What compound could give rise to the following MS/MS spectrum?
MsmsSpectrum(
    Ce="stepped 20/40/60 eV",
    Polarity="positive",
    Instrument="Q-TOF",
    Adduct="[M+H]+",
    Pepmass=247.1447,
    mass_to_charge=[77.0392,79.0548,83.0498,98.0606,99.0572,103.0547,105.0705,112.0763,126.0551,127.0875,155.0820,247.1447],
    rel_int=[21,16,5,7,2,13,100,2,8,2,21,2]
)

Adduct [M+H]+ -> M = 247.1447 - 1.0073 = 246.1374 Da
10 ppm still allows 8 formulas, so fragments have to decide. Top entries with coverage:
C7H18N8S -0.4 ppm, 29%
C11H19FN2O3 -2.2 ppm, 31%
C14H18N2O2 +2.4 ppm, 99%
C9H19ClN6 +5.9 ppm, 23%
C7H15FN8O +8.7 ppm, 99%
Tie-break: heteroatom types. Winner C14H18N2O2 (+2.4 ppm, RDBE 7); runner-up C7H15FN8O needs more element kinds.
Going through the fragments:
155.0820 C7H11N2O2+, loss of C7H8
126.0551 C6H8NO2+, loss of C8H11N
105.0705 C8H9+, loss of C6H10N2O2
103.0547 C8H7+, loss of C6H12N2O2
98.0606 C5H8NO+, loss of C9H11NO
79.0548 C6H7+, loss of C8H12N2O2
77.0392 C6H5+, loss of C8H14N2O2; phenyl
The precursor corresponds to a C14H18N2O2 species with structure Cc1cccc(CN2C(=O)NC(C)C(C)C2=O)c1.
Why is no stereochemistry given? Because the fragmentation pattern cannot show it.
